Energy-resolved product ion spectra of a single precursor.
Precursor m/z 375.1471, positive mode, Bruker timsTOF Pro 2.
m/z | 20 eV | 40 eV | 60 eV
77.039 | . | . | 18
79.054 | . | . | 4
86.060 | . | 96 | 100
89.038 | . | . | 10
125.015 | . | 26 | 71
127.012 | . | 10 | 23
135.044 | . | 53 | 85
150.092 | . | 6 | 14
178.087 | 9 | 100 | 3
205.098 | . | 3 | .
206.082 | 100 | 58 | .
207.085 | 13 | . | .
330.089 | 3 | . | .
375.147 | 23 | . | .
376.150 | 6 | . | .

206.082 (C11H12NO3+) rules the low-energy spectrum, and 86.060 (C4H8NO+) rules the high-energy one.
Question: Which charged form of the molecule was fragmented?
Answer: [M+H]+
Question: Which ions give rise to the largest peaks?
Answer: 206.082 C11H12NO3+; 178.087 C10H12NO2+; 150.092 C9H12NO+; 135.044 C8H7O2+; 125.015 C7H6Cl+; 86.060 C4H8NO+; 77.039 C6H5+
Question: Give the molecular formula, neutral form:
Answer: C20H23ClN2O3
Question: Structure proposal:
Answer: N(C)(C)C(=O)COc1ccccc1C(=O)N(CC)Cc1ccccc1Cl
Question: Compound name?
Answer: N-[(2-chlorophenyl)methyl]-2-[(dimethylcarbamoyl)methoxy]-N-ethylbenzamide
